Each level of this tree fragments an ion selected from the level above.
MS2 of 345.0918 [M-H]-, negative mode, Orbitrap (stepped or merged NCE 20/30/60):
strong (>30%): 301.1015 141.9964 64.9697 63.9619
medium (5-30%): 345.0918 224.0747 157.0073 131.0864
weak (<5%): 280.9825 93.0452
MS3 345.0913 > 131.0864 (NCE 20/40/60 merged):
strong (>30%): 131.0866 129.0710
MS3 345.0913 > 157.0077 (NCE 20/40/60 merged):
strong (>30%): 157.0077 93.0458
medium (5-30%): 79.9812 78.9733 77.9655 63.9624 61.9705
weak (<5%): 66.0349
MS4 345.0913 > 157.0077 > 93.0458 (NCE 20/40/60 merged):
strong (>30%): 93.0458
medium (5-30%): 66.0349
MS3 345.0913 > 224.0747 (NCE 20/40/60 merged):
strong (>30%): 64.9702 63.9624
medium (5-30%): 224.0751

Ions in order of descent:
C17H17N2O4S- -(C7H6N2O4S)-> C10H11-
C17H17N2O4S- -(C12H12O2)-> C5H5N2O2S-
C17H17N2O4S- -(C6H3NO2)-> C11H14NO2S-
1. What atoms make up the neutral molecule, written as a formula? C17H18N2O4S
2. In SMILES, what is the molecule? O=C(O)c1cncc(S(=O)(=O)N2CCC(Cc3ccccc3)C2)c1
